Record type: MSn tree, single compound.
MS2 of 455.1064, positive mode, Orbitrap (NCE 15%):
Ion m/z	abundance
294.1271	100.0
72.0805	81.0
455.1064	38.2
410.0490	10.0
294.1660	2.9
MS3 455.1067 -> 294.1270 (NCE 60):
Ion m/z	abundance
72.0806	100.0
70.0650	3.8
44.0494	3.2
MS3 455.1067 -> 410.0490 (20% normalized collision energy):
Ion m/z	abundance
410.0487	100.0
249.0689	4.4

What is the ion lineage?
C20H25Cl2N4O2S+ -(C6H5Cl2N)-> C14H20N3O2S+
C20H25Cl2N4O2S+ -(C2H7N)-> C18H18Cl2N3O2S+
{"adduct": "[M+H]+", "formula": "C20H24Cl2N4O2S", "smiles": "CN(C)CCn1c2c(c(SCC(=O)Nc3ccc(Cl)c(Cl)c3)nc1=O)CCCC2"}
